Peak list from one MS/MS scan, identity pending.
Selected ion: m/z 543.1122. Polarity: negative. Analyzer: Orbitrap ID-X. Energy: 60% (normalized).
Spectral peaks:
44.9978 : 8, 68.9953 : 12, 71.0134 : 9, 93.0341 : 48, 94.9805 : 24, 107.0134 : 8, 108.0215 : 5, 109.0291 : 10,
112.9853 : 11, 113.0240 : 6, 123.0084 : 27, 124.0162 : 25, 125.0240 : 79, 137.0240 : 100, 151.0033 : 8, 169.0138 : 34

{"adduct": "[M-H]-", "formula": "C26H24O13", "smiles": "O=C(OC1C(Oc2ccc(O)cc2)OC(COC(=O)c2ccc(O)cc2)C(O)C1O)c1cc(O)c(O)c(O)c1", "name": "hyemaloside B"}
